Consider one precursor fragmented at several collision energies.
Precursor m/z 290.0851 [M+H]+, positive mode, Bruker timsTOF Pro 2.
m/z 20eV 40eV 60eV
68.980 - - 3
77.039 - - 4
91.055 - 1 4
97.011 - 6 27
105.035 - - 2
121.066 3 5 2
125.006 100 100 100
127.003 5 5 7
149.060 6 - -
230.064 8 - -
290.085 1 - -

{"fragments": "125.006 C6H5OS+; 97.011 C5H5S+", "formula": "C15H15NO3S", "name": "methyl 2-[(5-methylthiophen-2-yl)formamido]-2-phenylacetate", "smiles": "COC(=O)C(NC(=O)c1ccc(C)s1)c1ccccc1"}
